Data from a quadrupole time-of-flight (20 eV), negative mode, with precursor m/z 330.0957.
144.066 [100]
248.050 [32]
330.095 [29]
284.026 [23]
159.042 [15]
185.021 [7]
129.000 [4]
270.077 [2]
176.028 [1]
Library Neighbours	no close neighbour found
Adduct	[M-H]-
Formula	C15H16F3NO4
Rdbe	7
Smiles	O=C(O)CC1CN(C(=O)Cc2ccccc2C(F)(F)F)CCO1
